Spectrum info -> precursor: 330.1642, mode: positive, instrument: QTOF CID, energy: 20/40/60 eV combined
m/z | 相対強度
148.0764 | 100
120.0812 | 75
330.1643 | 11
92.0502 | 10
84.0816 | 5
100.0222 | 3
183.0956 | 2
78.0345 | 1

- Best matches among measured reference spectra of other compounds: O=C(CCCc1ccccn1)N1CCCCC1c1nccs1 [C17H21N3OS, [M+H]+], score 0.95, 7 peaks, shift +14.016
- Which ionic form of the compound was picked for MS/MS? [M+H]+
- exact_mass_neutral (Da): 329.1562
- Deduce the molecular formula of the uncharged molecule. C18H23N3OS
- Major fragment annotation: 148.0764 C9H10NO+, 120.0812 C8H10N+, 100.0222 C4H6NS+, 92.0502 C6H6N+, 84.0816 C5H10N+
- Inferred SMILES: Cc1csc(C2CCCCN2C(=O)CCCc2ccccn2)n1
